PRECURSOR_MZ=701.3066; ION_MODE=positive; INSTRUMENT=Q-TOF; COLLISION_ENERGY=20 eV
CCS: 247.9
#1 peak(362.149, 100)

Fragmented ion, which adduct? [2M+Na]+
Provide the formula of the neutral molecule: C19H21N3O3
